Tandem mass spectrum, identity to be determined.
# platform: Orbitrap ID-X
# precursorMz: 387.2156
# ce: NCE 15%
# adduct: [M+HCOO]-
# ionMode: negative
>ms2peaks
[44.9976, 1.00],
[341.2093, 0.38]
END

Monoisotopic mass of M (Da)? 342.2168. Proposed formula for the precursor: C19H27N6O3-. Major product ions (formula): 341.2093 C18H25N6O-. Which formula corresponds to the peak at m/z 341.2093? C18H25N6O-. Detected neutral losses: CH2O2 (formic acid from the adduct) to 341.2093. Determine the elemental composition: C18H26N6O. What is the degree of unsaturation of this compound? 9. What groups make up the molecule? amide, piperazine, pyrimidine. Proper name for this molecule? 1-CYCLOBUTANECARBONYL-4-{3-METHYL-5-PROPYL-[1,2,4]TRIAZOLO[4,3-A]PYRIMIDIN-7-YL}PIPERAZINE. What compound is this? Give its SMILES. CCCc1cc(N2CCN(C(=O)C3CCC3)CC2)nc2nnc(C)n12.
